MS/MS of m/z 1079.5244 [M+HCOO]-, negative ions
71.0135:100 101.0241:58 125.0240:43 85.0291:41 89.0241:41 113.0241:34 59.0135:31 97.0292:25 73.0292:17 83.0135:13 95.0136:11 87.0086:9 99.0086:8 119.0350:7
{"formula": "C50H82O22", "precursor_ion": "C51H83O24-", "diagnostic_ions": "113.0241 = hexuronic-acid or hexose ring fragment; 59.0135 = acetate or sugar cross-ring ion", "class": "Lipids and lipid-like molecules > Steroids and steroid derivatives > Steroidal glycosides", "np_class": "Terpenoids / Steroids / Spirostane steroids", "groups": "alcohol; glycoside; steroid-type tetracycle", "smiles": "O1CC(O)C(O)C(O)C1OCC1OC(OC2C(CO)OC(OC3CCC4(C)C(CCC5C4CCC4(C)C5CC5OC6(CCC(C)CO6)C(C)C54)C3)C(O)C2O)C(O)C(O)C1OC1OC(CO)C(O)C(O)C1O", "reported_from": "Asparagus filicinus", "instrument": "Orbitrap ID-X", "collision_energy": "merged NCE 15/20/60"}
